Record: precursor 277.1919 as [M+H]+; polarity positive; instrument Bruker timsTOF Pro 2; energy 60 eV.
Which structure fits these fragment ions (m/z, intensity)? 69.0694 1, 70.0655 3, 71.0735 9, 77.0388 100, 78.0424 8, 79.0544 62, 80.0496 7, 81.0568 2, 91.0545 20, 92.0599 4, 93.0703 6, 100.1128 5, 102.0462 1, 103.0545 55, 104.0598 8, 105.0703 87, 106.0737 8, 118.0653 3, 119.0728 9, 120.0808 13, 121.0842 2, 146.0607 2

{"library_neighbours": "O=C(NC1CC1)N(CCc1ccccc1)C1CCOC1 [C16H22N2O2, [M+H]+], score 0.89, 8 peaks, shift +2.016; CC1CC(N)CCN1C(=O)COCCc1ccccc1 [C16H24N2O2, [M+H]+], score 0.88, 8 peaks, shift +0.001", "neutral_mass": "276.1838", "candidate_formulas": "C16H24N2O2 (+3.1 ppm), C9H21FN8O (+8.6 ppm), C13H28N2O2S (-9.1 ppm); 8 CHNOPSFCl formulas within 10 ppm", "formula": "C16H24N2O2", "groups": "methoxy, urea, benzene ring", "smiles": "COCc1cccc(CNC(=O)N(C)C(C)C2CC2)c1"}
